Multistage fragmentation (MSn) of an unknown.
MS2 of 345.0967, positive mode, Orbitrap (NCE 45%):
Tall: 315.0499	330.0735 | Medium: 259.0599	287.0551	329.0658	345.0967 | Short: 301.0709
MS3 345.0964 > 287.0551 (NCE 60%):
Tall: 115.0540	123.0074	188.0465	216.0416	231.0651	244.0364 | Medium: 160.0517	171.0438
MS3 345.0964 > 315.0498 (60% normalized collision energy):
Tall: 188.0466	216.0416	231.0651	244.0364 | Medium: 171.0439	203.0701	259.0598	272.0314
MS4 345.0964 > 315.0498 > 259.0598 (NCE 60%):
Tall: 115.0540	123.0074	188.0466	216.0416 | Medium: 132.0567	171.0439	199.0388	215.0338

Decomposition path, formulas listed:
C18H17O7+ -(C3H6O)-> C15H11O6+
C18H17O7+ -(C2H6)-> C16H11O7+ -(C2O2)-> C14H11O5+
1. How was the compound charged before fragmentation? [M+H]+
2. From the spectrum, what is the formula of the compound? C18H16O7
3. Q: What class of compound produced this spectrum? Phenylpropanoids and polyketides / Flavonoids
4. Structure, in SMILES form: COc1cc(O)c2c(=O)c(OC)c(-c3ccc(OC)c(O)c3)oc2c1
5. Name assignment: Ayanin
6. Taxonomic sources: Melicope semecarpifolia, Kaempferia parviflora and 5 more
